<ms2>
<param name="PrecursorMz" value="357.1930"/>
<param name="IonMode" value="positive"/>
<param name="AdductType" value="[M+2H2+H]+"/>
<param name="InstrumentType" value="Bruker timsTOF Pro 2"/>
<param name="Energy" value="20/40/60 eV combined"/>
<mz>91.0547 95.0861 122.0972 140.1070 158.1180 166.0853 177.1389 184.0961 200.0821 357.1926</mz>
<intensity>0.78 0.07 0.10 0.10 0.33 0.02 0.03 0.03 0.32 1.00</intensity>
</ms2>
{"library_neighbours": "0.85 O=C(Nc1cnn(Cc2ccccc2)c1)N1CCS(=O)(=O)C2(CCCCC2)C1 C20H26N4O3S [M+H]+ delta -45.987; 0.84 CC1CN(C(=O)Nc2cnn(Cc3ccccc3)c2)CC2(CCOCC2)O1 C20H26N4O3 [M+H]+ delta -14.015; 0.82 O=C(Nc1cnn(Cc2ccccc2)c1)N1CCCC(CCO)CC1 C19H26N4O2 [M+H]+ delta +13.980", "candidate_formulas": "C19H20N4O3 (+2.5 ppm), C17H22F2N4S (+3.1 ppm), C10H25N8O2PS (-4.1 ppm), C17H17FN8 (-4.5 ppm), C12H17FN10O2 (+6.9 ppm); 55 CHNOPSFCl formulas within 10 ppm", "formula": "C19H20N4O3", "smiles": "CC(C)n1ncc2cc(C(=O)NCC(C(=O)O)c3ccccc3)cnc21", "name": "2-phenyl-3-{[1-(propan-2-yl)-1H-pyrazolo[3,4-b]pyridin-5-yl]formamido}propanoic acid"}
